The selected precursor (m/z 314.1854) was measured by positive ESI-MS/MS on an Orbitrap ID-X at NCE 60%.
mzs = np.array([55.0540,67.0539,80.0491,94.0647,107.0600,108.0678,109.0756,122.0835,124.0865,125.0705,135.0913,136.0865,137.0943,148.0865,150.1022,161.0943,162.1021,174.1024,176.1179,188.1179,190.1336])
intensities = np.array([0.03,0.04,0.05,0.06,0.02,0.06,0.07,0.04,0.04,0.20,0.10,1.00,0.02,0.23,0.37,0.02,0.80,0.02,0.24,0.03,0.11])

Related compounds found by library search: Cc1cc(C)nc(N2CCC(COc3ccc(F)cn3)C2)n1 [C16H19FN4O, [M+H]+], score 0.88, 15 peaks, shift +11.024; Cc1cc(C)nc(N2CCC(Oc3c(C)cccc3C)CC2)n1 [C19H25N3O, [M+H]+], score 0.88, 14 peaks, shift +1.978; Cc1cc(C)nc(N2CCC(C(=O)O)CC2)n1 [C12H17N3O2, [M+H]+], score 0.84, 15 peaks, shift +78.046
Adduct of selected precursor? [M+H]+
Possible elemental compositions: C8H21F2N9O2 (-1.6 ppm), C18H23N3O2 (-2.9 ppm), C12H28ClN3O4 (+4.1 ppm); 13 CHNOPSFCl formulas within 5 ppm
Based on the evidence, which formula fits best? C18H23N3O2
Top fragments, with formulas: 176.1179 C10H14N3+; 162.1021 C9H12N3+; 150.1022 C8H12N3+; 148.0865 C8H10N3+; 136.0865 C7H10N3+
Contained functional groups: methoxy; benzene ring; piperidine; pyrimidine
SMILES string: COc1ccc(OC2CCN(c3ncc(C)c(C)n3)CC2)cc1
Identity: 2-[4-(4-methoxyphenoxy)piperidin-1-yl]-4,5-dimethylpyrimidine
